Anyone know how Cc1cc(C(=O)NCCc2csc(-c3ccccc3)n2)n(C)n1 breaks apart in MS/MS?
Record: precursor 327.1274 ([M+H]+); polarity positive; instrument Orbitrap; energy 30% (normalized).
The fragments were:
{"msms": [[85.011, 11], [97.076, 4], [123.055, 52], [176.053, 2], [188.053, 100], [231.059, 6], [327.128, 7]]}
